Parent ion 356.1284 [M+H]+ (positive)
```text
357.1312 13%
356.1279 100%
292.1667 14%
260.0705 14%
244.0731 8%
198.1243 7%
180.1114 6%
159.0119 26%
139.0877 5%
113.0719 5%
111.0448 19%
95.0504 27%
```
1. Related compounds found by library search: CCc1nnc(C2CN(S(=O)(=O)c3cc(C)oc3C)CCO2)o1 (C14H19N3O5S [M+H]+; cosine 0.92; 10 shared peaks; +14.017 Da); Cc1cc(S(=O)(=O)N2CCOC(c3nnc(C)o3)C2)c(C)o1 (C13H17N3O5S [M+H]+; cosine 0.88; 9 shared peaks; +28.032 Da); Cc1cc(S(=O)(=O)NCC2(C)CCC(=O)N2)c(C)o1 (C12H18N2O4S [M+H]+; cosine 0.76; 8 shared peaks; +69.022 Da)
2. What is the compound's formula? C15H21N3O5S
3. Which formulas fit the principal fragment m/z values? 260.0705 C9H14N3O4S+, 159.0119 C6H7O3S+, 95.0504 C6H7O+
4. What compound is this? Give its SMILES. Cc1cc(S(=O)(=O)N2CCOC(c3nnc(C(C)C)o3)C2)c(C)o1
5. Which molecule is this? 4-[(2,5-dimethylfuran-3-yl)sulfonyl]-2-[5-(propan-2-yl)-1,3,4-oxadiazol-2-yl]morpholine
6. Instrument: Bruker timsTOF Pro 2
7. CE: stepped 20/40/60 eV
8. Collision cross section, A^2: 181.0
